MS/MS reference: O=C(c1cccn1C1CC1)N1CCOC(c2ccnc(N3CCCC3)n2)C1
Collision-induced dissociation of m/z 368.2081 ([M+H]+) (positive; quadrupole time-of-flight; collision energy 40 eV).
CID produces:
[261.136, 8] [C13H17N4O2+]  [192.114, 100] [C10H14N3O+]  [190.098, 6] [C10H12N3O+]  [177.103, 74] [C10H13N2O+]  [150.067, 18] [C7H8N3O+]  [134.061, 89] [C8H8NO+]  [133.077, 4] [C8H9N2+]  [106.066, 76] [C7H8N+]  [94.029, 3] [C5H4NO+]  [84.081, 5]  [79.055, 7]  [77.039, 3] [C6H5+]
